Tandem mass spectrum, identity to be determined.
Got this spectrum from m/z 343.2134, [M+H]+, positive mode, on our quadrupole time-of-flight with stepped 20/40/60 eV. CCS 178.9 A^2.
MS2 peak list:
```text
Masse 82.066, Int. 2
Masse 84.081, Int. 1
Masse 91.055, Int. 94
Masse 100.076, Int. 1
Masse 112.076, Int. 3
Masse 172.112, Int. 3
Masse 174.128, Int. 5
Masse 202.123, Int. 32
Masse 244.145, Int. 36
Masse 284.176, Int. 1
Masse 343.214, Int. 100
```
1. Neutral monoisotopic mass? 342.2056
2. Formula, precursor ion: C19H27N4O2+
3. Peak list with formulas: 244.145 C14H18N3O+, 174.128 C12H16N+, 91.055 C7H7+
4. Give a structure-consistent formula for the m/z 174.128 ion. C12H16N+
5. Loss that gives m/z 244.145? C5H9NO
6. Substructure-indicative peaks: 91.055 = benzyl/tropylium
7. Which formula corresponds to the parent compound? C19H26N4O2
8. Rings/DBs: 9
9. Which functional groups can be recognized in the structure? amide, tertiary amine, benzene ring, piperidine
10. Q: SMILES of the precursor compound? CC(=O)NC(C)(C)c1noc(C2CCN(Cc3ccccc3)CC2)n1
